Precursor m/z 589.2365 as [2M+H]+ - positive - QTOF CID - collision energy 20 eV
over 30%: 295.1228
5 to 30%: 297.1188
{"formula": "C13H18N4O2S"}
